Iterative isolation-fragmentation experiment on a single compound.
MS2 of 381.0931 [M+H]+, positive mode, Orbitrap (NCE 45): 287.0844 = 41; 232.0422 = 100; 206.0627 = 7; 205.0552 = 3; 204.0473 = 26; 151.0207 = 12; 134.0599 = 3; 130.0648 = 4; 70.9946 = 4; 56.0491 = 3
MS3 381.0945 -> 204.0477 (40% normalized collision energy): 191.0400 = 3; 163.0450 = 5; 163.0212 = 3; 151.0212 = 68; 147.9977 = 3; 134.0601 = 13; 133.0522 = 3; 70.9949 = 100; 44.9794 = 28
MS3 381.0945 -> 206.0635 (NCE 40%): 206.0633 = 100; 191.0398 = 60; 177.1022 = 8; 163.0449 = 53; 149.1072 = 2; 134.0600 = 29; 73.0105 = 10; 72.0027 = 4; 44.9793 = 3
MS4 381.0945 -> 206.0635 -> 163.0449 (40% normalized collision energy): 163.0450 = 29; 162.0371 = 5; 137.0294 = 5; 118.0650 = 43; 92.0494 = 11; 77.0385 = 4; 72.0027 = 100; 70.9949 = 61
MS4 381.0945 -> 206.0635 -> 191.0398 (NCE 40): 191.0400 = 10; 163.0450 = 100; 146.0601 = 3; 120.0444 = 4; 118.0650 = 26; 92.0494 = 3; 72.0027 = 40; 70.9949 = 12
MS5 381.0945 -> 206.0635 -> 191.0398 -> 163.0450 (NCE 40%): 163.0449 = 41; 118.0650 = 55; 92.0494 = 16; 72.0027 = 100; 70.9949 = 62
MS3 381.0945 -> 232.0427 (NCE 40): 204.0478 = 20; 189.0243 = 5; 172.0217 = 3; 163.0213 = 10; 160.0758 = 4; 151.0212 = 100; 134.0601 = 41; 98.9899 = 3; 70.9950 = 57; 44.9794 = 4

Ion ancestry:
C17H21N2O4S2+ -(C6H11NO3S)-> C11H10NOS+
C17H21N2O4S2+ -(C6H9NO3S)-> C11H12NOS+ -(C2H3O)-> C9H9NS+
C17H21N2O4S2+ -(C6H9NO3S)-> C11H12NOS+ -(CH3)-> C10H9NOS+ -(CO)-> C9H9NS+
C17H21N2O4S2+ -(C5H11NO2S)-> C12H10NO2S+
Molecular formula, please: C17H20N2O4S2. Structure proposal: CSCCC(NC(=O)c1sc(-c2cccc(OC)c2)nc1C)C(=O)O.
